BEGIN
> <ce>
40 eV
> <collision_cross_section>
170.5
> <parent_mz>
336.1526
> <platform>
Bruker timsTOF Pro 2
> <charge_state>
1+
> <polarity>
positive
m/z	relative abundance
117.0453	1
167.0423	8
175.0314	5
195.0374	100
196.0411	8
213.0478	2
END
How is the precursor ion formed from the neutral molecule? [M+H]+
Mass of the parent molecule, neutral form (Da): 335.1445
Neutral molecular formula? C17H19F2N3O2
What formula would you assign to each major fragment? 195.0374 C9H5F2N2O+, 167.0423 C8H5F2N2+
Deduced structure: O=C(c1cccc2[nH]c(C(F)F)nc12)N(CC1CCOC1)C1CC1
Identify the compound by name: N-cyclopropyl-2-(difluoromethyl)-N-[(oxolan-3-yl)methyl]-1H-1,3-benzodiazole-4-carboxamide
